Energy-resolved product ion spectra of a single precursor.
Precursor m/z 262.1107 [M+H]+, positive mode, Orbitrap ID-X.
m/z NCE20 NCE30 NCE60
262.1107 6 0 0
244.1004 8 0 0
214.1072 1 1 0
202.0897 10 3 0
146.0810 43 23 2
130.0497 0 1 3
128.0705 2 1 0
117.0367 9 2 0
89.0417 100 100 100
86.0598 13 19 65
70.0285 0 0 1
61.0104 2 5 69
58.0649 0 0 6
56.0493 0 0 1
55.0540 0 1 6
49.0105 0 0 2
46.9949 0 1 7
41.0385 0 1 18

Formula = C11H19NO4S
Smiles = C(C)(CSC)C(=O)N1CCOCC1CC(=O)O
